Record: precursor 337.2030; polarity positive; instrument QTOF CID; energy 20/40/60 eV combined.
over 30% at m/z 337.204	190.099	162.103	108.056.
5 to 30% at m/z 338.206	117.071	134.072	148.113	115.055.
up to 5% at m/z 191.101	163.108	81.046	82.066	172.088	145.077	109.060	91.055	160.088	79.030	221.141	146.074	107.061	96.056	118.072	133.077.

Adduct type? [M+H]+. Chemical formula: C20H24N4O. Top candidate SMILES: CN(C(=O)C1CCN(c2cnccn2)CC1)C1Cc2ccccc2C1.
